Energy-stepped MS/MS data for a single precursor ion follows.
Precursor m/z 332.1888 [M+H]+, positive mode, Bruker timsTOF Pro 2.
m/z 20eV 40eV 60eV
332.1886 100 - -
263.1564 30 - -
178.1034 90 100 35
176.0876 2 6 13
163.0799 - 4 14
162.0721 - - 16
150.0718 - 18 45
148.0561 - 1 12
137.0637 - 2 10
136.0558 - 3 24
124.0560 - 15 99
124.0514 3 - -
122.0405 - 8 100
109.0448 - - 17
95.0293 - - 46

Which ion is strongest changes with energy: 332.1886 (C17H23FN5O+) at the low end, 122.0405 (C7H5FN+) at the high end.
1. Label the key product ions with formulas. 263.1564 C15H20FN2O+, 178.1034 C11H13FN+, 176.0876 C11H11FN+, 163.0799 C10H10FN+, 162.0721 C10H9FN+, 150.0718 C9H9FN+, 148.0561 C9H7FN+, 137.0637 C8H8FN+
2. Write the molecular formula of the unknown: C17H22FN5O
3. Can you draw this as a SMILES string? C1CC(N(C)C(=O)CCn2cncn2)CCN1c1ccc(F)cc1
